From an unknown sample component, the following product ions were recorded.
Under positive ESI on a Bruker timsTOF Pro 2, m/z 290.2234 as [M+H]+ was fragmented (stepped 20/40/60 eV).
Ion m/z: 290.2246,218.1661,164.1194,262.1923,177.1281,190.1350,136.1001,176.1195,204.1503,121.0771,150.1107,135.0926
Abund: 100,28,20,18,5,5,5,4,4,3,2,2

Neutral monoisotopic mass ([M+H]+): 290.2234 - 1.0073 = 289.2161 Da
6 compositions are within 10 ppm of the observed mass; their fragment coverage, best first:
C17H27N3O +2.5 ppm, 98%
C10H24FN9 +7.8 ppm, 67%
C14H28FN3O2 -1.5 ppm, 18%
C17H27N3O explains the most fragment signal, so it is taken as the formula (+2.5 ppm, 6 rings plus double bonds).
Taking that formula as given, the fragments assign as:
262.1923 C15H24N3O+, loss of ethylene (C2H4)
218.1661 C13H20N3+, loss of C4H8O
204.1503 C12H18N3+, loss of C5H10O
190.1350 C11H16N3+, loss of C6H12O
176.1195 C10H14N3+, loss of C7H14O
164.1194 C9H14N3+, loss of C8H14O
136.1001 C8H12N2+, loss of C9H16NO
Formula C17H27N3O - structure CCc1cc(N2CCC(OC3CCC3)CC2)nc(CC)n1.
